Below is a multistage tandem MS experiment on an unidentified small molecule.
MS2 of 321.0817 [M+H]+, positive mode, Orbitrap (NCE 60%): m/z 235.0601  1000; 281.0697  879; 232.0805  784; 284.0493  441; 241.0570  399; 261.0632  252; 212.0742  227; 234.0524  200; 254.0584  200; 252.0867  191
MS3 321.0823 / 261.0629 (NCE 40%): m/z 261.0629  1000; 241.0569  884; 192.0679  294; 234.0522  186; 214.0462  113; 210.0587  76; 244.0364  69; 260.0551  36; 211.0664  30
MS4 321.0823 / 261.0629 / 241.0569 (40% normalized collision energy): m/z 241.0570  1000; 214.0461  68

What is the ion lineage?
C14H11F6N2+, minus F3H3 gives C14H8F3N2+, minus FH gives C14H7F2N2+
Q: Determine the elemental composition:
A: C14H10F6N2
Q: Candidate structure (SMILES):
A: Nc1ccc(-c2ccc(N)cc2C(F)(F)F)c(C(F)(F)F)c1
Q: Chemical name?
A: 2,2'-Bis(trifluoromethyl)benzidine
